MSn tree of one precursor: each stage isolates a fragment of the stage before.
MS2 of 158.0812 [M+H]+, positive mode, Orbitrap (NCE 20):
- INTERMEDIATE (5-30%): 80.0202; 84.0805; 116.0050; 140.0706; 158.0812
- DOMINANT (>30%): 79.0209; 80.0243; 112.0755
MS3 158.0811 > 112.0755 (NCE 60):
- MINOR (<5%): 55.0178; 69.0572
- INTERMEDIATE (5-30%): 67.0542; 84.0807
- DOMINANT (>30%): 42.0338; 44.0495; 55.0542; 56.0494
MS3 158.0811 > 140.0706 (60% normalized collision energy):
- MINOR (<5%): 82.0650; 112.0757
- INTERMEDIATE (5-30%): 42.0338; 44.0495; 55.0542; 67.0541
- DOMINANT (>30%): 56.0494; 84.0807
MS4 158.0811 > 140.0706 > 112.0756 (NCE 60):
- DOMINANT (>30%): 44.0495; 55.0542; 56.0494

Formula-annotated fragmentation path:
C7H12NO3+ -(CH2O2)-> C6H10NO+
C7H12NO3+ -(H2O)-> C7H10NO2+ -(CO)-> C6H10NO+
- So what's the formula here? C7H11NO3
- Deduced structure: O=C(O)CN1CCCCC1=O
- Compound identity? (2-oxopiperidin-1-yl)acetic acid
